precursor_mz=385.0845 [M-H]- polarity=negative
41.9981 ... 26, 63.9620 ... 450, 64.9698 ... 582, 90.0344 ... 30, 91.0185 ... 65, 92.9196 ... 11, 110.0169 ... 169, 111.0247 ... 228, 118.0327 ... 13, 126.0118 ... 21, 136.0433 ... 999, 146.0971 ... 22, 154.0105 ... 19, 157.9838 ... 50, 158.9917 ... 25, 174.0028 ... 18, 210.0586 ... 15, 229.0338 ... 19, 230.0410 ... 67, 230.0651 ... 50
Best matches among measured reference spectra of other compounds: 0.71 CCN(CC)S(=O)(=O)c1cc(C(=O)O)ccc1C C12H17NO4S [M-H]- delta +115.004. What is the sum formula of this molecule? C17H17F3N2O3S. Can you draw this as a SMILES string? c1(NC(=O)c2cc(S(=O)(=O)NC(C)CC)ccc2F)ccc(F)c(F)c1. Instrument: Orbitrap ID-X. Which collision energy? NCE 60%.
